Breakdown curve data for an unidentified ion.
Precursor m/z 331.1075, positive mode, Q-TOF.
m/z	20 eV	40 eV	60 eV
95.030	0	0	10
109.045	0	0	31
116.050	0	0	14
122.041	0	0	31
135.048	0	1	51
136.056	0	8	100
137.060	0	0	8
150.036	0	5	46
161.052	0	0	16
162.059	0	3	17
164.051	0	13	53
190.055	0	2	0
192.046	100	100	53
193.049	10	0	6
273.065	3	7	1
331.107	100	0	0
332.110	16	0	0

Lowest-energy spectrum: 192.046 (C10H7FNO2+) on top. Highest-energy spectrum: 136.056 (C8H7FN+) on top.
adduct: [M+H]+
formula: C15H14F4N2O2
smiles: FC(F)(F)CN(CC=C)C(=O)c1cc2c(cc1F)NC(=O)CC2
